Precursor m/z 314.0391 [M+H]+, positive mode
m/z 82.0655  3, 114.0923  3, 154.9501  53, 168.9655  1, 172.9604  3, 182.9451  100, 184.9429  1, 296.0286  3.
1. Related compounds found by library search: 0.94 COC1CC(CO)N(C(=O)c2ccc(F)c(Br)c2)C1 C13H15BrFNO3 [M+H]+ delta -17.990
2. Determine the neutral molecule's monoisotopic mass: 313.0314
3. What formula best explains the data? C13H16BrNO3
4. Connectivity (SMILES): COC1CC(CO)N(C(=O)c2cccc(Br)c2)C1
5. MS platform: Bruker timsTOF Pro 2
6. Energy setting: 40 eV
7. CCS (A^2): 162.6
